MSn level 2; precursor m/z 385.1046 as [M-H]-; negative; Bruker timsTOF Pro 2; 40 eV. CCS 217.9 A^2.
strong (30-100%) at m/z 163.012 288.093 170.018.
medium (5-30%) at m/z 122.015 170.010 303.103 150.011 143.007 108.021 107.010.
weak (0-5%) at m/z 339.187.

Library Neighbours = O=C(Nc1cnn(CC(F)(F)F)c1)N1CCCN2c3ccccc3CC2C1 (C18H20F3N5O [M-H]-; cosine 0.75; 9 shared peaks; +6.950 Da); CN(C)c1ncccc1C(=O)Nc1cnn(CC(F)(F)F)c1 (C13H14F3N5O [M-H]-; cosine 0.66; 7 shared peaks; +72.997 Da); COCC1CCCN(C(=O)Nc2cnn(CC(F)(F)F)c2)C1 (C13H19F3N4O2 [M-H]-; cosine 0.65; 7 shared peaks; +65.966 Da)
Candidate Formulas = C17H18ClF3N4O (-0.6 ppm), C15H22F4N2OS2 (+2.4 ppm), C12H20F6N2O3S (+5.2 ppm), C9H19ClF4N6O4 (+6.8 ppm), C18H19ClN6S (+9.9 ppm); 159 CHNOPSFCl formulas within 10 ppm
Formula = C17H18ClF3N4O
Fragments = 303.103 C15H16ClN4O-, 288.093 C15H15ClN3O-, 122.015 C5HFN3-
Smiles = O=C(Nc1cnn(CC(F)(F)F)c1)N1CCC(c2cccc(Cl)c2)CC1
